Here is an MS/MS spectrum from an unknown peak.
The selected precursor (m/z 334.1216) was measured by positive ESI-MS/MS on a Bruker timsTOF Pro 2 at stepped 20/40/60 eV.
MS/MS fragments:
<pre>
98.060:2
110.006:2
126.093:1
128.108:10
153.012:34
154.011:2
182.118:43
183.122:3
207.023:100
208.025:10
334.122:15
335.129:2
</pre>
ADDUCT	[M+H]+
NEUTRAL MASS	333.1147
PRECURSOR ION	C16H20N3O3S+
FRAGMENTS	207.023 C9H7N2O2S+, 182.118 C10H16NO2+, 153.012 C6H5N2OS+, 128.108 C7H14NO+
FORMULA	C16H19N3O3S
RDBE	9
GROUPS	amide; morpholine; thiophene; pyrimidine
SMILES	O=C(CCn1cnc2sccc2c1=O)N1CCOC2CCCC21
